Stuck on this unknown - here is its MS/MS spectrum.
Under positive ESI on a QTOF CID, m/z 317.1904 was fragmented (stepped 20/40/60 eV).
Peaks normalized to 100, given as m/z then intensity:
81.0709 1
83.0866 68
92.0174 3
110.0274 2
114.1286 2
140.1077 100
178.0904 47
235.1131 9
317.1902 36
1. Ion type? [M+H]+
2. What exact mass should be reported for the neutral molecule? 316.1821
3. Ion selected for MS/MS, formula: C15H29N2O3S+
4. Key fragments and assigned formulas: 235.1131 C9H19N2O3S+, 178.0904 C7H16NO2S+, 140.1077 C8H14NO+, 83.0866 C6H11+
5. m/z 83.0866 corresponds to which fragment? C6H11+
6. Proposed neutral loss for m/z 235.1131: C6H10
7. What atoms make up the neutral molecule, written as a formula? C15H28N2O3S
8. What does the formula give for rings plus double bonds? 3
9. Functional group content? urea
10. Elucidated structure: CN(C(=O)NCCS(=O)(=O)CC1CCC1)C1CCCCC1
